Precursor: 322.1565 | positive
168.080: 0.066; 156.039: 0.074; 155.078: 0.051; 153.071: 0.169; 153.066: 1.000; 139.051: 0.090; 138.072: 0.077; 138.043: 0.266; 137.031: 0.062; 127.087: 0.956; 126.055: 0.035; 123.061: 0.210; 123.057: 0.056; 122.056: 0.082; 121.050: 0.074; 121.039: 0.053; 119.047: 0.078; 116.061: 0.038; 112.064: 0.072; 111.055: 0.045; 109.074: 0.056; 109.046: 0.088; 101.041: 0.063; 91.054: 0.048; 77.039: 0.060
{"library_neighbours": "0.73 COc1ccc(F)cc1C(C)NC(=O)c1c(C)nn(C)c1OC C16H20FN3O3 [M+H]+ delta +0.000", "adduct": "[M+H]+", "neutral_mass": "321.1489", "candidate_formulas": "C16H20FN3O3 (+1.1 ppm), C15H25ClFNO3 (-4.6 ppm), C14H17F2N7 (-6.6 ppm); 32 CHNOPSFCl formulas within 10 ppm", "formula": "C16H20FN3O3", "fragments": "153.066 C7H9N2O2+, 138.043 C6H6N2O2+, 127.087 C6H11N2O+", "smiles": "COCc1ccc(CNC(=O)c2c(C)nn(C)c2OC)cc1F", "instrument": "Bruker timsTOF Pro 2", "collision_energy": "40 eV", "ccs": "173.8"}
